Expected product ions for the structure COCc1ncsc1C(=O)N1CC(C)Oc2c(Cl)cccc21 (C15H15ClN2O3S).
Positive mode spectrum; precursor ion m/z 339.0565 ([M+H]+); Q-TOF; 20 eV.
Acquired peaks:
HIGH (above 30% of base peak): [307.031 [C14H12ClN2O2S+]]
MID (5-30%): [156.012 [C6H6NO2S+]; 243.023 [C12H7N2O2S+]; 271.054 [C14H11N2O2S+]; 272.062 [C14H12N2O2S+]]
LOW (below 5%): [126.001 [C5H4NOS+]; 251.005 [C11H8ClN2OS+]; 279.036 [C13H12ClN2OS+]]
